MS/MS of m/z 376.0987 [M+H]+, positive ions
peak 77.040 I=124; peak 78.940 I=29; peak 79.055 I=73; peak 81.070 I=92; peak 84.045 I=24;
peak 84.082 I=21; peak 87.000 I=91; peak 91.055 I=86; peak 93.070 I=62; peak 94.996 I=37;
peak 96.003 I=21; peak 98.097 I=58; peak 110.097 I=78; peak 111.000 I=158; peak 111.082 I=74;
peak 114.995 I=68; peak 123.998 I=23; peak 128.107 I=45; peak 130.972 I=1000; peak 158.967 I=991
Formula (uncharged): C16H22ClNO5S. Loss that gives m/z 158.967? C10H19NO4. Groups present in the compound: amide, sulfone, alcohol, benzene ring, aryl chloride. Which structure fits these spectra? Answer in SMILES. O=C(CCS(=O)(=O)c1cccc(Cl)c1)NCC1(CO)CCOCC1. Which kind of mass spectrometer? Bruker timsTOF Pro 2. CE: 60 eV. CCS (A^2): 190.0.
